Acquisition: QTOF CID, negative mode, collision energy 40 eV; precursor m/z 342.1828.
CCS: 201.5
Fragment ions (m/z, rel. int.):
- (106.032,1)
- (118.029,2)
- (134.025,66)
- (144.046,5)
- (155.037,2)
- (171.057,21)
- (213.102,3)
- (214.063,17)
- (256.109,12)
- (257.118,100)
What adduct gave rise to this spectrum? [M-H]-
How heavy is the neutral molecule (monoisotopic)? 343.1896
Write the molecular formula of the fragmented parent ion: C19H24N3O3-
Write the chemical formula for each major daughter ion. 256.109 C14H14N3O2-; 214.063 C11H8N3O2-; 134.025 C7H4NO2-
Any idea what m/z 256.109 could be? C14H14N3O2-
Which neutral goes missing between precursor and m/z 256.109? C5H10O
Deduce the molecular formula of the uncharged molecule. C19H25N3O3
rdbe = 9
What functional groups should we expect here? amide, benzene ring, pyrazole
SMILES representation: CC(C)c1cc(C(=O)Nc2ccc(OCC3CCOC3)cc2)n(C)n1
